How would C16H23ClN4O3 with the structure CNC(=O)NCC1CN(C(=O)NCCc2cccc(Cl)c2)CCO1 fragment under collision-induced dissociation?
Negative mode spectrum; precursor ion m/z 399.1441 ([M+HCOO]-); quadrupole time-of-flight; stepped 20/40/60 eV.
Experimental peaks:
353.139[100], 172.108[37], 399.146[20], 73.041[11], 215.114[8], 296.114[4], 125.016[3], 84.008[3]
Ion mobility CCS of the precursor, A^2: 192.1
